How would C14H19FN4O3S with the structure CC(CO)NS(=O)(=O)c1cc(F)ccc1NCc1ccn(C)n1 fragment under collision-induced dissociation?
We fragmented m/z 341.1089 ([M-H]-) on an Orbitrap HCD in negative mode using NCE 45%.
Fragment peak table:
```
[63.9620, 94] (O2S-);
[64.9698, 180] (HO2S-);
[79.9807, 46] (H2NO2S-);
[81.0453, 52] (C4H5N2-);
[90.0014, 67] (C2H4NOS-);
[110.0407, 287] (C6H5FN-);
[124.0437, 484] (C3H10NO2S-);
[125.0277, 82];
[141.9888, 39];
[174.0025, 790];
[188.0056, 194] (C6H5FN2O2S-);
[204.0936, 42] (C11H11FN3-);
[268.0556, 205] (C11H11FN3O2S-);
[283.0666, 1000] (C11H12FN4O2S-);
[341.1085, 78] (C14H18FN4O3S-)
```
